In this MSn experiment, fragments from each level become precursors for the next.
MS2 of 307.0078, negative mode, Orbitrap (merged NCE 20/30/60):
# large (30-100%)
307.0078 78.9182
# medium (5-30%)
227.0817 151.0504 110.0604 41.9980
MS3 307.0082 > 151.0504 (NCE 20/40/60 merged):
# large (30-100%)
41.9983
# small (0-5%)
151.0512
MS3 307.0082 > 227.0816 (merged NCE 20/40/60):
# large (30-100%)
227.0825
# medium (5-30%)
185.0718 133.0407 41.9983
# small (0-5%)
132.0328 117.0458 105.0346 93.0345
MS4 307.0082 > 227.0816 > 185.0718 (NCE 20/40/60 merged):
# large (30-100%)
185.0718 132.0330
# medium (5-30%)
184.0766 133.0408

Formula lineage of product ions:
C13H12BrN2O2- -(C6H5Br)-> C7H7N2O2-
C13H12BrN2O2- -(BrH)-> C13H11N2O2- -(C2H2O)-> C11H9N2O-
{"adduct": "[M-H]-", "formula": "C13H13BrN2O2", "smiles": "O=C1C=C(NNC(=O)c2ccccc2Br)CCC1"}
